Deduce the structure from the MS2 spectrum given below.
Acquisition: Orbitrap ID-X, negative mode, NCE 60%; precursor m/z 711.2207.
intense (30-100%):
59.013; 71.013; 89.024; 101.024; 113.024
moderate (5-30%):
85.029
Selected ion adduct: [M+HCOO]-
Molecular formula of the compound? C24H42O21
SMILES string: OCC1OC(OC2(COC3(COC4(CO)OC(CO)C(O)C4O)OC(CO)C(O)C3O)OC(CO)C(O)C2O)C(O)C(O)C1O
Any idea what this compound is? Nystose
What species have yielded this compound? Polygonatum sewerzowii, Arctium umbrosum and others
